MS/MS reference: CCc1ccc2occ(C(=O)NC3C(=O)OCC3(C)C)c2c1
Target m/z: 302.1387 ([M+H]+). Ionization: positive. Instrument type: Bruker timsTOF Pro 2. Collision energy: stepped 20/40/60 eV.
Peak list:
    91.055: 4%
    102.047: 3%
    115.055: 8%
    117.070: 2%
    130.042: 8%
    158.037: 2%
    173.061: 100%
CCS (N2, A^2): 167.5
